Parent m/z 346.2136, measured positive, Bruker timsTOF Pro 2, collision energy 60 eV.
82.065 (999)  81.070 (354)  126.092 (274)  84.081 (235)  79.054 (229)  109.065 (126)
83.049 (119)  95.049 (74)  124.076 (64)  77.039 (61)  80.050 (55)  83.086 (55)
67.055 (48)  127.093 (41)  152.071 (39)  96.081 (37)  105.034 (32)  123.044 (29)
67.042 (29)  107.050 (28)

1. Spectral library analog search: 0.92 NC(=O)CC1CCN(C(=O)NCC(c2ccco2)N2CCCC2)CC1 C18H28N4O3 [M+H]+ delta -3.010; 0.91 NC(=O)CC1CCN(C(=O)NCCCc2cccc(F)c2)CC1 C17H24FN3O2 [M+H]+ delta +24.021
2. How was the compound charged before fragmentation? [M+H]+
3. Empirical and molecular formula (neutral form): C19H27N3O3
4. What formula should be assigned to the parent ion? C19H28N3O3+
5. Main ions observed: 126.092 C7H12NO+, 82.065 C5H8N+, 81.070 C6H9+
6. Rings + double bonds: 8
7. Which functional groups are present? amide; urea; benzene ring; piperidine
8. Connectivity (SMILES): NC(=O)CC1CCN(C(=O)NC2CCCC2Oc2ccccc2)CC1
